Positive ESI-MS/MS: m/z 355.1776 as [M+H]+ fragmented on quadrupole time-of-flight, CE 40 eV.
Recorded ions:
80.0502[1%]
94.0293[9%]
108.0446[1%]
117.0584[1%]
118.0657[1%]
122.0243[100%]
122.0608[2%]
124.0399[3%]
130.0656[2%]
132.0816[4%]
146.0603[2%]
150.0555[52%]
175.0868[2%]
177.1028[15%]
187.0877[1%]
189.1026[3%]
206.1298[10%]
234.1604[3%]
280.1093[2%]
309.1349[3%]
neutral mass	354.1692
fragments	206.1298 C11H16N3O+, 189.1026 C11H13N2O+, 177.1028 C10H13N2O+, 150.0555 C8H8NO2+, 132.0816 C9H10N+, 122.0243 C6H4NO2+, 94.0293 C5H4NO+
formula	C19H22N4O3
rdbe	11
groups	amide, lactam, pyridine
smiles	CCOc1ncccc1C(=O)NCC1CC(=O)N(C)C1c1cccnc1
